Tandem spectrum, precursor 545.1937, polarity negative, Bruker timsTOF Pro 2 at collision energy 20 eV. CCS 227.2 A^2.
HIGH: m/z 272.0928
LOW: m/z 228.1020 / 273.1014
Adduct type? [2M-H]-
Candidate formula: C15H15NO4
2D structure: C(=O)(c1coc2ccccc12)N1CCCC(C(=O)O)C1
